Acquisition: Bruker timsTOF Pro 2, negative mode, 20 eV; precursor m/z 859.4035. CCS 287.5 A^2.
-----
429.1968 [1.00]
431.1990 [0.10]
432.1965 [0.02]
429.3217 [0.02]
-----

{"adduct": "[2M-H]-", "formula": "C22H30N4O3S", "fragments": "429.1968 C22H29N4O3S-"}
